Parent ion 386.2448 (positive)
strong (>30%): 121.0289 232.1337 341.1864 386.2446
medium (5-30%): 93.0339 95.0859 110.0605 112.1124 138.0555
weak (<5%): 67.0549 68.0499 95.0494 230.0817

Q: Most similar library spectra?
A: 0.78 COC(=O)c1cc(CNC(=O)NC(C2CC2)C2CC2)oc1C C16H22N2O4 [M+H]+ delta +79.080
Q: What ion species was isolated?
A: [M+H]+
Q: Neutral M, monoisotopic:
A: 385.2365
Q: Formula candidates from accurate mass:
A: C22H31N3O3 (+2.5 ppm), C16H33F2N3O5 (-3.4 ppm), C18H35F3NO2P (+4.6 ppm), C17H32ClN7O (+4.8 ppm); 44 CHNOPSFCl formulas within 10 ppm
Q: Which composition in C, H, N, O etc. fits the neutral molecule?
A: C22H31N3O3
Q: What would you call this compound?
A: 4-[(3,5-dimethyl-1,2-oxazol-4-yl)methoxy]-N-{[1-(dimethylamino)cyclohexyl]methyl}benzamide
Q: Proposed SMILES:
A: c1(OCc2c(C)noc2C)ccc(C(=O)NCC2(N(C)C)CCCCC2)cc1
Q: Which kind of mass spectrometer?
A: Bruker timsTOF Pro 2
Q: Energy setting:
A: stepped 20/40/60 eV
Q: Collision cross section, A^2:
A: 207.1
